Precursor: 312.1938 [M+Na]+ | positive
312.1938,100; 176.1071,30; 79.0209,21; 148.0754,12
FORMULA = C18H27NO2
PRECURSOR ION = C18H27NNaO2+
FRAGMENTS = 176.1071 C11H14NO+; 148.0754 C9H10NO+
SMILES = CC(C)C(O)CC(=O)N1CCC(Cc2ccccc2)CC1
INSTRUMENT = Orbitrap ID-X
COLLISION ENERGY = merged NCE 20/30/60
